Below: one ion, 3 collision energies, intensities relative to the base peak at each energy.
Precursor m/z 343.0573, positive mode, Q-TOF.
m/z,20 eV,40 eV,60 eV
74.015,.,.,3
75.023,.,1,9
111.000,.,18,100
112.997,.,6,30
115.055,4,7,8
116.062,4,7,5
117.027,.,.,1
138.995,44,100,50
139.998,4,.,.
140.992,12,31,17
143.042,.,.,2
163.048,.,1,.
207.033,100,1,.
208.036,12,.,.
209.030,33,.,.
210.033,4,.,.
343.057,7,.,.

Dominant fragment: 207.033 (C10H8ClN2O+) at low energy, 111.000 (C6H4Cl+) at high energy.
Adduct: [M+H]+
Fragments: 207.033 C10H8ClN2O+, 111.000 C6H4Cl+
Formula: C14H10ClF3N4O
Name: 2-(3-chlorophenyl)-5-{1-[3-(trifluoromethyl)-1H-pyrazol-1-yl]ethyl}-1,3,4-oxadiazole
Smiles: CC(c1nnc(-c2cccc(Cl)c2)o1)n1ccc(C(F)(F)F)n1
